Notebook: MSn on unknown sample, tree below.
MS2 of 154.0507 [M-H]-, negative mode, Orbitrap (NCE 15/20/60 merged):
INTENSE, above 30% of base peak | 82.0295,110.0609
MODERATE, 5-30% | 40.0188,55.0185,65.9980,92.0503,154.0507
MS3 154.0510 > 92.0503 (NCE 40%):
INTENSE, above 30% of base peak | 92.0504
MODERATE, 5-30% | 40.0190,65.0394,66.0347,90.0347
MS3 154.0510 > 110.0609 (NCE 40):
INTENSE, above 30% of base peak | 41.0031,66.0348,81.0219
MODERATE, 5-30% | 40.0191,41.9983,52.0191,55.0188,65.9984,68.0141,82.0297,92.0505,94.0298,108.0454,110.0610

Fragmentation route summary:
C7H8NO3- -(CH2O3)-> C6H6N-
C7H8NO3- -(CO2)-> C6H8NO-
{"formula": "C7H9NO3", "smiles": "CCc1noc(C)c1C(=O)O"}
